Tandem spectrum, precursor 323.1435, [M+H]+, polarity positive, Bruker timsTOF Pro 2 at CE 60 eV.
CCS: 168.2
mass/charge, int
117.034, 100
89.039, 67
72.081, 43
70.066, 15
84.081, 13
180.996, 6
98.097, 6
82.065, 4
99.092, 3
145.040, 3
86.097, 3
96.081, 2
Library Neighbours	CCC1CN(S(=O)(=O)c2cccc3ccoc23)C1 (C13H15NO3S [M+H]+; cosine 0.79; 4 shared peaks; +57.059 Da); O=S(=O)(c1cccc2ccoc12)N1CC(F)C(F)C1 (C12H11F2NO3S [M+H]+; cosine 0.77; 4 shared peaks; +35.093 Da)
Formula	C16H22N2O3S
Precursor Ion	C16H23N2O3S+
Groups	tertiary amine; sulfonamide; benzene ring; furan
Smiles	CCC1CN(C)CCCN1S(=O)(=O)c1cccc2ccoc12
